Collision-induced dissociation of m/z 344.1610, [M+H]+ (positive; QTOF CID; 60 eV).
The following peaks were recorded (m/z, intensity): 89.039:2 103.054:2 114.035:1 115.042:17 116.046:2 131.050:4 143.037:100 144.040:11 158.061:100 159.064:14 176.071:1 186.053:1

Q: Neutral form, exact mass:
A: 343.1532
Q: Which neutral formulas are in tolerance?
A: C18H21N3O4 (+1.5 ppm), C17H26ClNO4 (-3.8 ppm), C12H23F2N3O6 (-5.2 ppm); 52 CHNOPSFCl formulas within 10 ppm
Q: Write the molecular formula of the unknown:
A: C18H21N3O4
Q: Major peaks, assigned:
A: 158.061 C10H8NO+, 143.037 C9H5NO+, 115.042 C8H5N+
Q: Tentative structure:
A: COc1nc(C(=O)NCC2(C(N)=O)CCOCC2)cc2ccccc12
Q: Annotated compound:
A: N-[(4-carbamoyloxan-4-yl)methyl]-1-methoxyisoquinoline-3-carboxamide
